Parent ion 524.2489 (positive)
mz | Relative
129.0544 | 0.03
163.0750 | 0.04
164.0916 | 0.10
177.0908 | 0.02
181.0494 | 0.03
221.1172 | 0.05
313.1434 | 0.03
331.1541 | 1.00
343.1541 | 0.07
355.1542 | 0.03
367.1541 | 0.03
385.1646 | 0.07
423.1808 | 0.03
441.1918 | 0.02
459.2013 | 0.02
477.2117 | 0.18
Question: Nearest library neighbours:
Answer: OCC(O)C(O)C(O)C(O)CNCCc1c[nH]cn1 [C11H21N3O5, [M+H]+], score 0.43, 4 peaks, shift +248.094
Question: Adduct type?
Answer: [M+NH4]+
Question: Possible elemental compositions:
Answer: C24H36F2O7S (+0.2 ppm), C26H34O10 (-0.2 ppm), C18H29F3N10O2S (+0.6 ppm); 159 CHNOPSFCl formulas within 5 ppm
Question: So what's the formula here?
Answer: C26H34O10
Question: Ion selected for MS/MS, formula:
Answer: C26H38NO10+
Question: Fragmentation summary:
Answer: 477.2117 C25H33O9+; 343.1541 C20H23O5+; 331.1541 C19H23O5+
Question: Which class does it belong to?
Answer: Phenylpropanoids and polyketides > 2-arylbenzofuran flavonoids
Question: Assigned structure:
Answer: c1c(CCCO)cc2c(c1OC)OC(c1ccc(OC3OC(C)C(O)C(O)C3O)c(OC)c1)C2CO
Question: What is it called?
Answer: Icariside E4
Question: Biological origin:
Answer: Acer truncatum, Acer saccharum
Question: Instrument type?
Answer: Orbitrap ID-X
Question: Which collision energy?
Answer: NCE 15%
